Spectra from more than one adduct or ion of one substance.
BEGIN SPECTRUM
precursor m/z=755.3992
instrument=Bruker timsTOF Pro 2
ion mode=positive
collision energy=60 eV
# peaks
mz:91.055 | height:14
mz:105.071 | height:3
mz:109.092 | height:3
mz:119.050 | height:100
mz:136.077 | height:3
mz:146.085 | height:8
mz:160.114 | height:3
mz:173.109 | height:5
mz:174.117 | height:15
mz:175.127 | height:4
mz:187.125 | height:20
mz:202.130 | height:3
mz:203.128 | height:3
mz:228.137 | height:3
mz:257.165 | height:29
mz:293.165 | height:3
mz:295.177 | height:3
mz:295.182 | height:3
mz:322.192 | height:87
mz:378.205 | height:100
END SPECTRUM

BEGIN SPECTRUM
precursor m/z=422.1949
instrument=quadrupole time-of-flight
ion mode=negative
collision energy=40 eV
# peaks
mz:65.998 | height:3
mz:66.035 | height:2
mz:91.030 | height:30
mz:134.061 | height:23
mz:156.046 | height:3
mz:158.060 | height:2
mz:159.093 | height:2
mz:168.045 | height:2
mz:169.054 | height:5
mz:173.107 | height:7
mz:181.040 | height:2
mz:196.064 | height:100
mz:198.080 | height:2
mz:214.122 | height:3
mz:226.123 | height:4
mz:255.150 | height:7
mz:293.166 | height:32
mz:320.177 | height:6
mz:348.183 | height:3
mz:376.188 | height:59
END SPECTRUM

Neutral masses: 377.1960 from 755.3992 as [2M+H]+, 377.1967 from 422.1949 as [M+HCOO]-.
- Give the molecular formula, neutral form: C20H23N7O
- Peak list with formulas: from the [2M+H]+ precursor, 378.205 C20H24N7O+; 187.125 C12H15N2+; 146.085 C9H10N2+; 119.050 C8H7O+; 91.055 C7H7+
- 2D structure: Cc1ccccc1C(=O)NCC12CCCC1CN(c1ccc3nnnn3n1)C2
